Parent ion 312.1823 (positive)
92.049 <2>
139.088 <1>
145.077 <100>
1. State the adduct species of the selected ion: [M+H]+
2. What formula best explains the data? C17H21N5O
3. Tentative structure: Cc1ccn2c(CNC3CCOC3c3nccn3C)cnc2c1
4. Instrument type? Bruker timsTOF Pro 2
5. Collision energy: 40 eV
6. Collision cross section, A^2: 246.9
